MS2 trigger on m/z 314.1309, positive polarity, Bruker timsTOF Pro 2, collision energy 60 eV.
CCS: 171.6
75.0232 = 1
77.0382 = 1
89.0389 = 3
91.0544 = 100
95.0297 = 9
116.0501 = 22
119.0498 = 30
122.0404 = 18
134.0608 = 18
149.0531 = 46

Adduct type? [M+H]+. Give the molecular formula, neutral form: C17H16FN3O2. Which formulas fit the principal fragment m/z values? 91.0544 C7H7+. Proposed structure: COCc1ccccc1C(=O)NCc1nc2cc(F)ccc2[nH]1. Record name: N-[(5-fluoro-1H-1,3-benzodiazol-2-yl)methyl]-2-(methoxymethyl)benzamide.
